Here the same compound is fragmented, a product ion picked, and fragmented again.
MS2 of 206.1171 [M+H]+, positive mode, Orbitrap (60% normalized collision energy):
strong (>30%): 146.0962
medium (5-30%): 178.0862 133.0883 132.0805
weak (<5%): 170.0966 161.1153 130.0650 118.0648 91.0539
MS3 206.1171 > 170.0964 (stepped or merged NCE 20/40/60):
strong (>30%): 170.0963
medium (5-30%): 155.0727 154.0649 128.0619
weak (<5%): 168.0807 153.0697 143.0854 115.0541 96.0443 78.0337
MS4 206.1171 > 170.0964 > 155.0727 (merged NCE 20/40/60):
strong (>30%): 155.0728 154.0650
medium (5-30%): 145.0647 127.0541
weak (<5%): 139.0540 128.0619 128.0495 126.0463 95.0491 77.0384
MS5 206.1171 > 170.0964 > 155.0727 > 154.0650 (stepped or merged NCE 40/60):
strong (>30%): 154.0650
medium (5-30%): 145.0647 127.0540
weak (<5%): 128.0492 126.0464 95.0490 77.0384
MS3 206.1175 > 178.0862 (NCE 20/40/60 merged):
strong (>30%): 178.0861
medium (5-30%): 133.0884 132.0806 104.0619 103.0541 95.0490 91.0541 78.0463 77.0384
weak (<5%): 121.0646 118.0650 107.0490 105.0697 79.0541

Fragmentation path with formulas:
C12H16NO2+ -(H4O2)-> C12H12N+ -(CH3)-> C11H9N+ -(H)-> C11H8N+
C12H16NO2+ -(C2H4)-> C10H12NO2+
{"formula": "C12H15NO2", "smiles": "CN1CCCc2cc(CC(=O)O)ccc21"}
